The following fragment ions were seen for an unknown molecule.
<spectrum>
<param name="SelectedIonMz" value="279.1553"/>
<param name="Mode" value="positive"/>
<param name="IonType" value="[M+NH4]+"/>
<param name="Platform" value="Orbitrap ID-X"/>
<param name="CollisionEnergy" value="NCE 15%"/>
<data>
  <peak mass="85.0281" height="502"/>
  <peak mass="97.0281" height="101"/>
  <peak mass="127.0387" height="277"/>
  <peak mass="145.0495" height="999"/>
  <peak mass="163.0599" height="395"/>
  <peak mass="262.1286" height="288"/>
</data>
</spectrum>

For [M+NH4]+ the neutral molecule weighs 279.1553 - 18.0338 = 261.1215.
How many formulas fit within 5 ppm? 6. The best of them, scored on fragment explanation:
C7H15F4N5O +0.8 ppm, 27%
C11H19NO6 +0.9 ppm, 85%
C7H16ClN9 -0.9 ppm, 11%
C12H15N5O2 -4.2 ppm, 24%
Evidence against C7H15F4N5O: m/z 145.0495 is matched only by C6H9O4+ from C11H19NO6.
Best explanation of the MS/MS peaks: C11H19NO6 (+0.9 ppm, RDBE 3).
Given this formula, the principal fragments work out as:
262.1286 C11H20NO6+, loss of ammonia from the adduct (H3N)
163.0599 C6H11O5+, loss of C5H12N2O
145.0495 C6H9O4+, loss of C5H14N2O2
127.0387 C6H7O3+, loss of C5H16N2O3
85.0281 C4H5O2+, loss of C7H18N2O4
The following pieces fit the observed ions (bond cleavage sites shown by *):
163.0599 *C1OC(CO)C(O)C(O)C1O
The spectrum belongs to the C11H19NO6 compound CC(C#N)C(C)OC1OC(CO)C(O)C(O)C1O.
